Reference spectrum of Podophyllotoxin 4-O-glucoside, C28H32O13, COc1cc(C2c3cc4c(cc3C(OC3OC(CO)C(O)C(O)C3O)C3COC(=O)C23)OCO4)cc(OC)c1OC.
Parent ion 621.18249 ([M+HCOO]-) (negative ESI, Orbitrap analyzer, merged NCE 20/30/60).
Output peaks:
101.02413 [100][C4H5O3-] 71.01351 [87][C3H3O2-] 59.01349 [79][C2H3O2-] 113.02420 [57][C5H5O3-] 575.17534 [43][C28H31O13-] 89.02411 [42][C3H5O3-] 161.04531 [37][C6H9O5-] 99.00846 [32][C4H3O3-] 395.11174 [32][C22H19O7-] 73.02915 [26][C3H5O2-] 85.02914 [26][C4H5O2-] 383.11144 [24][C21H19O7-] 44.99787 [20][CHO2-] 119.03475 [19][C4H7O4-] 413.12241 [15][C22H21O8-]
